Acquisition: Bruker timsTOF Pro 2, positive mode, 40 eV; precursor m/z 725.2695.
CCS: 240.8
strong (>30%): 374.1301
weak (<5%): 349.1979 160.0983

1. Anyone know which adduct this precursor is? [2M+Na]+
2. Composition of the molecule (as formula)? C14H20F3N3O4
3. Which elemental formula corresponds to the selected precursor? C28H40F6N6NaO8+
